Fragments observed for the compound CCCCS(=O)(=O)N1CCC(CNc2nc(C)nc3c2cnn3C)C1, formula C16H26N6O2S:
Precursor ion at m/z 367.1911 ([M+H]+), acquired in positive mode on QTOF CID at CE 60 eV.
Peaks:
148.0751	100
147.0672	68 <C7H7N4+>
164.0937	62 <C7H10N5+>
176.0942	49 <C8H10N5+>
204.1251	42 <C10H14N5+>
177.1016	37
188.0948	34
202.1097	28 <C10H12N5+>
80.0380	25
187.0989	21 <C10H11N4+>
136.0753	13
163.0859	13
82.0661	11 <C5H8N+>
133.0521	11 <C6H5N4+>
107.0486	11
135.0672	11 <C6H7N4+>
